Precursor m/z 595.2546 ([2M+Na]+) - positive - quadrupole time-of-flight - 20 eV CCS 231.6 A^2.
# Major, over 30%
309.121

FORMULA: C16H18N2O3
